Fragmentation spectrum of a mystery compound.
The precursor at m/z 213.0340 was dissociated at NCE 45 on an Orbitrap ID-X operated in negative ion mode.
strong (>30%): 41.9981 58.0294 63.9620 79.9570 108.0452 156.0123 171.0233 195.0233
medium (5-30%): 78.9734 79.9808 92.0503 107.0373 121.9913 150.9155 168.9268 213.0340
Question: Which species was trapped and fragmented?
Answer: [M-H]-
Question: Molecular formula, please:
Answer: C8H10N2O3S
Question: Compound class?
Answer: Benzenesulfonamides
Question: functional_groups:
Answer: amide, aniline nitrogen, sulfonamide, benzene ring
Question: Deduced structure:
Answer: CC(=O)NS(=O)(=O)c1ccc(N)cc1
Question: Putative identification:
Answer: sulfacetamide
